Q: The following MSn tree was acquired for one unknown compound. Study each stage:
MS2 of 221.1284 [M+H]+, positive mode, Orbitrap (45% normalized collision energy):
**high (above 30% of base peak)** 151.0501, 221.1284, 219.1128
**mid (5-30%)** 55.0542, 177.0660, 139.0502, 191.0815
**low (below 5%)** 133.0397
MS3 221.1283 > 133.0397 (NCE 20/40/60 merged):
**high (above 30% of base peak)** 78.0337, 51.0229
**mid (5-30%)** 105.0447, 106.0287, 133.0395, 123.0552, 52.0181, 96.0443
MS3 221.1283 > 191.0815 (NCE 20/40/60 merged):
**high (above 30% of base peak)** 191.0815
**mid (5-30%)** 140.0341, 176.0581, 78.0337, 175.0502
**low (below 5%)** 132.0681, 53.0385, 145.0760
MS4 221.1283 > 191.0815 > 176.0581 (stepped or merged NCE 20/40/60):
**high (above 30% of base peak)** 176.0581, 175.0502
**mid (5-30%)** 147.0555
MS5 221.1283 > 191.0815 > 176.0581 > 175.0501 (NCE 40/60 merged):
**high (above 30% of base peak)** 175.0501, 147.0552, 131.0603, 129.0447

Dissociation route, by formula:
C12H17N2O2+ -(C5H12O)-> C7H5N2O+
C12H17N2O2+ -(C2H6)-> C10H11N2O2+ -(CH3)-> C9H8N2O2+ -(H)-> C9H7N2O2+
Formula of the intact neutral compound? C12H16N2O2
Tentative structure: CC1CCN(c2ccc(C(=O)O)cn2)CC1
